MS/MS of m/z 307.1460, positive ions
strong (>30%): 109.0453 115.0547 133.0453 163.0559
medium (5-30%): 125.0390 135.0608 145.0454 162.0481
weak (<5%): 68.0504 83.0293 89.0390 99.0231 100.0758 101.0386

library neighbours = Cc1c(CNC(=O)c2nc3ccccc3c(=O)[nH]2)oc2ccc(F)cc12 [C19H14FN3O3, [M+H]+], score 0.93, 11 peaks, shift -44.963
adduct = [M+H]+
candidate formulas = C9H19FN8OS (+0.2 ppm), C16H19FN2O3 (+2.5 ppm), C11H20ClFN6O (+5.3 ppm), C19H18N2O2 (+6.2 ppm), C14H19ClN6 (+9.0 ppm); 32 CHNOPSFCl formulas within 10 ppm
formula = C16H19FN2O3
fragments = 163.0559 C10H8FO+, 145.0454 C10H6F+, 133.0453 C9H6F+, 115.0547 C9H7+, 109.0453 C7H6F+
smiles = COC1CNC(C(=O)NCc2oc3ccc(F)cc3c2C)C1
instrument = Bruker timsTOF Pro 2
collision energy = 60 eV
ccs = 175.6
